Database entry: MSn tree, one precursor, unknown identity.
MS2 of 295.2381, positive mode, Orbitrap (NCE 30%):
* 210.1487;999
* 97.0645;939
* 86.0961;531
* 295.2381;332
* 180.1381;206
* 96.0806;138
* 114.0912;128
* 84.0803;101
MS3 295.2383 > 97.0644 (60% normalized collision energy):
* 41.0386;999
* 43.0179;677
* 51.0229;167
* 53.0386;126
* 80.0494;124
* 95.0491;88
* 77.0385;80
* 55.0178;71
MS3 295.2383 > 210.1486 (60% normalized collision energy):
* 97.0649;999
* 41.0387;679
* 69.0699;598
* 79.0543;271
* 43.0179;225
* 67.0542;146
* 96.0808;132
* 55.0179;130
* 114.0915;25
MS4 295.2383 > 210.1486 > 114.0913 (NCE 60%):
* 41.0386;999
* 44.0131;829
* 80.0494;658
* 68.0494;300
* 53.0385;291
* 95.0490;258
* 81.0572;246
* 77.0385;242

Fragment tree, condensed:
C17H31N2O2+ -(C11H22N2O)-> C6H9O+
C17H31N2O2+ -(C5H11N)-> C12H20NO2+ -(C6H8O)-> C6H12NO+
Adduct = [M+H]+
Formula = C17H30N2O2
Smiles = CC1(C)CC1C(=O)NCC1(N2CCCCC2)CCOCC1
